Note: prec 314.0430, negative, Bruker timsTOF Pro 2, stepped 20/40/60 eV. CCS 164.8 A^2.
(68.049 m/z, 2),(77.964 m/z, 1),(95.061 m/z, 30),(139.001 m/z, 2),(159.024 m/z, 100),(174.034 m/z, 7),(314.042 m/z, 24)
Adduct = [M-H]-
Neutral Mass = 315.0501
Candidate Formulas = C11H10FN3O7 (0.0 ppm), C9H12F3N3O4S (+0.7 ppm), C17H8F3NO2 (-1.4 ppm), C9H10ClF4N5O (-2.3 ppm), C12H6FN7O3 (-4.2 ppm); 73 CHNOPSFCl formulas within 10 ppm
Formula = C9H12F3N3O4S
Fragments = 174.034 C5H8N3O2S-; 159.024 C5H7N2O2S-; 95.061 C5H7N2-
Smiles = Cc1cnn(C)c1S(=O)(=O)NC(CC(F)(F)F)C(=O)O
Name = 2-(1,4-dimethyl-1H-pyrazole-5-sulfonamido)-4,4,4-trifluorobutanoic acid
